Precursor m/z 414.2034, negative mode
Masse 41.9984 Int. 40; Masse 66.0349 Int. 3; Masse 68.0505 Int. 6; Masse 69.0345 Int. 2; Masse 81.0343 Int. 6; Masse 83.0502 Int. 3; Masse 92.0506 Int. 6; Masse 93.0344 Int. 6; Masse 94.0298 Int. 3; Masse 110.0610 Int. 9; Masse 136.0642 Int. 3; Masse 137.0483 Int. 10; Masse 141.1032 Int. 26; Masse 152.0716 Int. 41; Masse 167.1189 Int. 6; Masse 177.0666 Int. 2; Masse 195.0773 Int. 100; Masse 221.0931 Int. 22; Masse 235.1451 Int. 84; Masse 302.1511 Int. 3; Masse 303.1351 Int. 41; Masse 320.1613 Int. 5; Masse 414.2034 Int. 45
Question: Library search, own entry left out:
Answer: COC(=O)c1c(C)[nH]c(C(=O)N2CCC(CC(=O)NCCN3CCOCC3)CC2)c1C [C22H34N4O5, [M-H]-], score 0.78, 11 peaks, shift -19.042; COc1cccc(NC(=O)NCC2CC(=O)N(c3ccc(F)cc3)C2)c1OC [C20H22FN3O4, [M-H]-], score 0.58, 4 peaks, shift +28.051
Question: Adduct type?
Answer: [M-H]-
Question: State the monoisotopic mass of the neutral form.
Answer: 415.2107
Question: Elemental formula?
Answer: C22H29N3O5
Question: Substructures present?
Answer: ester; amide; methoxy; piperidine; furan
Question: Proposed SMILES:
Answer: COC(=O)c1c(C)[nH]c(C(=O)N2CCC(CC(=O)NCc3ccc(C)o3)CC2)c1C
Question: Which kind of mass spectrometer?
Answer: Orbitrap ID-X, MSn scans merged into one pseudo-MS2
Question: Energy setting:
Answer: merged NCE 20/40/45/60
